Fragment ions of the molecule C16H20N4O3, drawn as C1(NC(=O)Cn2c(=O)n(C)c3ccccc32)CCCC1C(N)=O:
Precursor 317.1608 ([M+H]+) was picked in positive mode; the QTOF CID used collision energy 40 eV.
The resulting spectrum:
67.054 -- 8 = C5H7+, 95.050 -- 63 = C6H7O+, 133.076 -- 16 = C8H9N2+, 146.049 -- 3 = C8H6N2O+, 161.072 -- 100 = C9H9N2O+, 162.084 -- 3, 188.082 -- 3 = C10H10N3O+
